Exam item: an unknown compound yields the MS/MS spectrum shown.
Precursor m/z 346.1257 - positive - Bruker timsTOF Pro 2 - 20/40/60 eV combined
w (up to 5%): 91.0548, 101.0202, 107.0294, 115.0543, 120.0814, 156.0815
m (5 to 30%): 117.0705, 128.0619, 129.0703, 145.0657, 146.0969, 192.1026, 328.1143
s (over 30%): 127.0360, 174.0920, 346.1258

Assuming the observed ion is [M+H]+, M is 346.1257 - 1.0073 = 345.1184 Da.
Mass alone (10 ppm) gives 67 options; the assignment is C19H17F2NO3, error +2.2 ppm, RDBE 11.
Main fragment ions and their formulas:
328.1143 C19H16F2NO2+, loss of water (H2O)
146.0969 C10H12N+, loss of C9H6F2O3
129.0703 C10H9+, loss of C9H9F2NO3
128.0619 C10H8+, loss of C9H10F2NO3
127.0360 C7H5F2+, loss of C12H13NO3
Structural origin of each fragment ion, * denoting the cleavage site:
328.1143 *C(=O)C1CN(C(=O)Cc2c(F)cccc2F)CC1c1ccccc1
146.0969 *C1CN(*)CC1c1ccccc1
127.0360 *Cc1c(F)cccc1F
ID: O=C(O)C1CN(C(=O)Cc2c(F)cccc2F)CC1c1ccccc1  FORMULA: C19H17F2NO3
